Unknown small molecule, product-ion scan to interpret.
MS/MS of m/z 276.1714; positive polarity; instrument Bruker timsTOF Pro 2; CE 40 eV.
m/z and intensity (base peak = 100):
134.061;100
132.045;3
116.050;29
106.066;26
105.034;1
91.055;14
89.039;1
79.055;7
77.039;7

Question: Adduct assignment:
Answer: [M+H]+
Question: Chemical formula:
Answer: C15H21N3O2
Question: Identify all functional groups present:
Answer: amide, aniline nitrogen, benzene ring, pyrrolidine
Question: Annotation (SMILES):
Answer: c1cccc(C(=O)NC2CCN(C(=O)CC)C2)c1NC
